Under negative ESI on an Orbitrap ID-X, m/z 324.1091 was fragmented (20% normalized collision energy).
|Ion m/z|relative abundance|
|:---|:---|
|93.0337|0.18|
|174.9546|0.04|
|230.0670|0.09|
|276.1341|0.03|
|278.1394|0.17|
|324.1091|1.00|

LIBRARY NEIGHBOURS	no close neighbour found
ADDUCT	[M-H]-
NEUTRAL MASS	325.1175
FORMULA	C16H15N5O3
SMILES	C(=O)(c1[nH]nc2c(=O)n(C)cnc12)N1CC(Oc2ccccc2)C1
